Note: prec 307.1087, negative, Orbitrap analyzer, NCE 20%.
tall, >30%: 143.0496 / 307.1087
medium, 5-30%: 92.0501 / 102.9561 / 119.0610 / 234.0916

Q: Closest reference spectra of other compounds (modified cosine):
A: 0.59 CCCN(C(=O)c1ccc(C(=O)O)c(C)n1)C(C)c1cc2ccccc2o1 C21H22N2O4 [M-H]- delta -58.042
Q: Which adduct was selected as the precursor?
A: [M-H]-
Q: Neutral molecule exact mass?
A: 308.1161
Q: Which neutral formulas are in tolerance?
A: C18H16N2O3 (-0.4 ppm), C12H21ClF4O2 (-2.1 ppm), C13H16F4N2O2 (+3.8 ppm), C11H13FN8O2 (+4.6 ppm); 22 CHNOPSFCl formulas within 5 ppm
Q: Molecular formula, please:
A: C18H16N2O3
Q: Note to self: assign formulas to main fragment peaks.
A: 143.0496 C10H7O-, 119.0610 C7H7N2-, 92.0501 C6H6N-
Q: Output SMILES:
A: O=C(O)c1cccc(-c2ccc(CNCc3cccnc3)o2)c1
